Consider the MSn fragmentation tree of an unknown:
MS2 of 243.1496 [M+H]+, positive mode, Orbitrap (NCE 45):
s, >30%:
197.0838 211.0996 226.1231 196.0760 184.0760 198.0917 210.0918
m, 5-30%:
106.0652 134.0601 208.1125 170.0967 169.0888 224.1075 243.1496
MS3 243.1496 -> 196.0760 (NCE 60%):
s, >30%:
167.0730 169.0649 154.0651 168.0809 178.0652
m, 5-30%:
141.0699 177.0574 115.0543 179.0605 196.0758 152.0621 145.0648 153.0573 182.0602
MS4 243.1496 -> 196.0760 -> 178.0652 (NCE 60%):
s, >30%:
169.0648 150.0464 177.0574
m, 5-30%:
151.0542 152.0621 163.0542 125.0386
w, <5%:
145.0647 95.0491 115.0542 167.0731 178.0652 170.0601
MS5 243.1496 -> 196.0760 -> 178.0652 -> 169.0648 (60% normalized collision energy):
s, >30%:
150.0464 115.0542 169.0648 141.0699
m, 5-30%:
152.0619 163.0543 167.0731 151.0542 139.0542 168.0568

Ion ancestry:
C15H19N2O+ -(C2H9N)-> C13H10NO+ -(H2O)-> C13H8N+
Question: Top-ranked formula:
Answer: C15H18N2O
Question: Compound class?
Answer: Organoheterocyclic compounds > Quinolines and derivatives > Quinolones and derivatives
Question: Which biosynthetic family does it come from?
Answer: Alkaloids / Pseudoalkaloids / Terpenoid alkaloids
Question: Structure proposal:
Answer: CC=C1C2C=C(C)CC1(N)c1ccc(=O)[nH]c1C2
Question: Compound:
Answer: Huperzine A
Question: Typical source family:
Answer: Lycopodiaceae
